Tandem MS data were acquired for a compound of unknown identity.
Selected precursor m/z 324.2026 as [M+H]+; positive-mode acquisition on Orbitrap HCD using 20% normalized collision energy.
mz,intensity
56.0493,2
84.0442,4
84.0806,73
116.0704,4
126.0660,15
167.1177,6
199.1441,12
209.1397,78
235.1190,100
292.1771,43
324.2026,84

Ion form [M+H]+; neutral M computed as 324.2026 - 1.0073 = 323.1953.
8 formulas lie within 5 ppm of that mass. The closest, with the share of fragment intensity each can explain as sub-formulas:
C15H33NO2S2 +0.2 ppm, 89%
C15H25N5O3 -1.3 ppm, 100%
C9H26N9O2P +1.9 ppm, 83%
m/z 126.0660 is explained by C15H25N5O3 as C5H8N3O+; no subformula of C15H33NO2S2 matches it.
C15H25N5O3 (-1.3 ppm, RDBE 6) gives the best fit to the product ions.
Working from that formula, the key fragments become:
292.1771 C14H22N5O2+, loss of methanol (CH4O)
235.1190 C11H15N4O2+, loss of C4H11NO
209.1397 C10H17N4O+, loss of C5H9NO2
199.1441 C10H19N2O2+, loss of C5H7N3O
167.1177 C9H15N2O+, loss of C6H11N3O2
126.0660 C5H8N3O+, loss of C10H18N2O2
84.0806 C5H10N+, loss of C10H16N4O3; tetrahydropyridinium (piperidine type)
Substructure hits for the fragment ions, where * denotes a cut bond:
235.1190 *C(=O)N1CCC(Nc2nccnc2OC)CC1
209.1397 *N1CCC(Nc2nccnc2OC)CC1
199.1441 *C1CCN(C(=O)NCCCOC)CC1
167.1177 *CCCNC(=O)N1CCC(*)CC1
Annotated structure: N-(3-METHOXYPROPYL)-4-[(3-METHOXYPYRAZIN-2-YL)AMINO]PIPERIDINE-1-CARBOXAMIDE (C15H25N5O3), COCCCNC(=O)N1CCC(Nc2nccnc2OC)CC1
